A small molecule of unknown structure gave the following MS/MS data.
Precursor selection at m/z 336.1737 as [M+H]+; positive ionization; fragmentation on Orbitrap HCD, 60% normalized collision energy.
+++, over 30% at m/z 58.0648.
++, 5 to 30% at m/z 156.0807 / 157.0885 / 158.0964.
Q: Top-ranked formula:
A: C17H25N3O2S
Q: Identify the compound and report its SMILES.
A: c1[nH]c2ccc(CS(=O)(=O)N3CCCC3)cc2c1CCN(C)C
Q: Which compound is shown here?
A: Almotriptan
